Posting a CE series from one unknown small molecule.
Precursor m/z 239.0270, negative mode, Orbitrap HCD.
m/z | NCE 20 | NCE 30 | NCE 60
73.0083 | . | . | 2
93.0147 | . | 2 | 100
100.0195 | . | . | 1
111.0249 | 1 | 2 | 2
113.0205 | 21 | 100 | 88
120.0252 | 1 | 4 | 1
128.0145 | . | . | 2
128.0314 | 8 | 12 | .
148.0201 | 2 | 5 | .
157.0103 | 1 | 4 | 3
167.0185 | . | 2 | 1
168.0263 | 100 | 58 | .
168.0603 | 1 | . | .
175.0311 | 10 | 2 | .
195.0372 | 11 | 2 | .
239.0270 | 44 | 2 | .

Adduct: [M-H]-
Fragments: 195.0372 C9H5F2N2O-, 175.0311 C9H4FN2O-, 113.0205 C6H3F2-, 93.0147 C6H2F-
Formula: C10H6F2N2O3
Smiles: O=C(O)c1nn(-c2ccc(F)cc2F)cc1O
